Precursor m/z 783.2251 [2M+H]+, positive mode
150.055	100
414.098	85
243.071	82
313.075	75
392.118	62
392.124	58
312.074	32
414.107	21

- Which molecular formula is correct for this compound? C19H19ClFN3O3
- Functional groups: amide, benzene ring, pyridine, piperazine, aryl fluoride, aryl chloride
- SMILES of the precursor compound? CCc1c[nH]c(=O)c(C(=O)N2CCN(C(=O)c3c(F)cccc3Cl)CC2)c1
- Instrument: Bruker timsTOF Pro 2
- Which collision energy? 60 eV
- Collision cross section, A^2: 262.4
